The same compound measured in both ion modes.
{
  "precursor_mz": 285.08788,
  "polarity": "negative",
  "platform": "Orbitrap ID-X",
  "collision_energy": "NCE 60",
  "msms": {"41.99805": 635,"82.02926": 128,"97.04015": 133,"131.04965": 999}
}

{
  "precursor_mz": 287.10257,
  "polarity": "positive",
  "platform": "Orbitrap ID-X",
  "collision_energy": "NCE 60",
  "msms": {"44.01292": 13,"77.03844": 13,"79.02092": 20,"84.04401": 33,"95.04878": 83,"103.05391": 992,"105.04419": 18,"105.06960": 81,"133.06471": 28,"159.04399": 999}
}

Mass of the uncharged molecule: 286.0952 from 285.08788 as [M-H]-; 286.0953 from 287.10257 as [M+H]+.
Formula	C15H14N2O4
Fragments	from the [M+H]+ precursor, 159.04399 C10H7O2+, 105.06960 C8H9+, 103.05391 C8H7+, 84.04401 C4H6NO+
Smiles	Cc1ccc2oc(C(=O)NC3CCC(=O)NC3=O)cc2c1
